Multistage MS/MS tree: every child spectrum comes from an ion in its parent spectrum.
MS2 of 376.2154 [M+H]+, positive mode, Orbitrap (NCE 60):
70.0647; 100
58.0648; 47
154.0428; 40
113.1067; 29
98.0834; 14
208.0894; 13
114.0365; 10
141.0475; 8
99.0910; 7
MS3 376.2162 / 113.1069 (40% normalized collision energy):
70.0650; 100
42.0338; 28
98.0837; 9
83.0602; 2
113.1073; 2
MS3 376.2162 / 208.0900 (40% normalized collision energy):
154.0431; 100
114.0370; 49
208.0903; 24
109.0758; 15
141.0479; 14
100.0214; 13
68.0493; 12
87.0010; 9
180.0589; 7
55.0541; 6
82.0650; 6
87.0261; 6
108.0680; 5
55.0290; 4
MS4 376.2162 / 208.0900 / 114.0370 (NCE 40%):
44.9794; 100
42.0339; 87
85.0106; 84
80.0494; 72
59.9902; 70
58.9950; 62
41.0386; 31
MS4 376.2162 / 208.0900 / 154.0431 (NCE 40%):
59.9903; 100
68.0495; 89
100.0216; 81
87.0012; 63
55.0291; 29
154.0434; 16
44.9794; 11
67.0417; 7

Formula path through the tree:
C19H30N5OS+, minus C13H17N3OS gives C6H13N2+
C19H30N5OS+, minus C9H16N2O gives C10H14N3S+, minus C4H6 gives C6H8N3S+
FORMULA	C19H29N5OS
SMILES	CN1CCN(CC#CCOC2CCN(c3nc(C4CC4)ns3)CC2)CC1
